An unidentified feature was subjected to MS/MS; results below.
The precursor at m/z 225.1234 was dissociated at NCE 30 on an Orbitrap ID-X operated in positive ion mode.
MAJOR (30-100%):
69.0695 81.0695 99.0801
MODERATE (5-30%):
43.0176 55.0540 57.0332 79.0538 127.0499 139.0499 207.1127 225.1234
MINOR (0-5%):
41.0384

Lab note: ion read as [M+H]+, so M = 225.1234 - 1.0073 = 224.1161 Da.
Candidates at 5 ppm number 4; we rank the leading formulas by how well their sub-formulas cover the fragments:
C11H16N2O3 +0.1 ppm, 100%
C6H17ClN6O +4.0 ppm, 78%
C8H17FN2O4 -5.0 ppm, 66%
C9H18F2N2S +1.1 ppm, 36%
Fragment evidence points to C11H16N2O3; deviation +0.1 ppm, 5 rings plus double bonds.
Product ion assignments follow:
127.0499 C5H7N2O2+, loss of C6H10O
99.0801 C6H11O+, loss of C5H6N2O2
81.0695 C6H9+, loss of C5H8N2O3
79.0538 C6H7+, loss of C5H10N2O3
69.0695 C5H9+, loss of C6H8N2O3
57.0332 C3H5O+, loss of C8H12N2O2
43.0176 C2H3O+, loss of C9H14N2O2
Likely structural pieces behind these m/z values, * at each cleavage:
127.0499 *n1ncc(C(=O)O)c1C
99.0801 *CC1CCOCC1
Confirmed: Cc1c(C(=O)O)cnn1CC1CCOCC1 (C11H16N2O3).
